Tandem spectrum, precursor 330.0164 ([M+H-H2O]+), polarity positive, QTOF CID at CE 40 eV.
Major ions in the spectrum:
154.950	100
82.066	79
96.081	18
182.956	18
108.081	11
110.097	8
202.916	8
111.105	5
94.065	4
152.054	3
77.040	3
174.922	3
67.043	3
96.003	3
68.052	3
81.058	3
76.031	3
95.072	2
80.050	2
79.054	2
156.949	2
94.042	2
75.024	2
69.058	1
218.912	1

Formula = C13H18BrNO3S
Smiles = CC(C)(O)CN(C1CC1)S(=O)(=O)c1ccccc1Br
